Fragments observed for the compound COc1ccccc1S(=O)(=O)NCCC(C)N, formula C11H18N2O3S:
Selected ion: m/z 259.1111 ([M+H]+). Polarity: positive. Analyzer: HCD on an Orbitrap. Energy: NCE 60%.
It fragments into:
big peaks [over 30%]: [77.0382 [C6H5+] / 79.0539 [C6H7+] / 95.0488 [C6H7O+]]
mid-size peaks [5 to 30%]: [53.0384 [C4H5+] / 55.0540 [C4H7+] / 105.0444 / 123.0437]
small peaks [up to 5%]: [51.0227 [C4H3+] / 171.0109 [C7H7O3S+]]
